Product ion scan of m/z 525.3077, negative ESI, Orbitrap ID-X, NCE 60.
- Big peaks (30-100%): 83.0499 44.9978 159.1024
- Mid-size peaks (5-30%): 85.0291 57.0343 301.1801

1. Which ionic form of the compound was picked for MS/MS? [M+HCOO]-
2. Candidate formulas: C23H49ClN4S2 (+1.6 ppm), C27H44O7 (+1.7 ppm), C18H41ClF4N8 (+3.4 ppm), C26H39F3N4O (+4.0 ppm), C27H45ClN2O3 (-4.9 ppm); 43 CHNOPSFCl formulas within 5 ppm
3. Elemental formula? C27H44O7
4. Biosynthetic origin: Terpenoids > Steroids
5. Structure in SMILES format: CC(C)(O)CCC(O)C(C)(O)C1CCC2(O)C3=CC(=O)C4CC(O)C(O)CC4(C)C3CCC12C
6. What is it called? 20-HYDROXYECDYSONE
7. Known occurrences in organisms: Rhaponticum carthamoides, Ajuga reptans, Rhaponticum integrifolium and 96 more
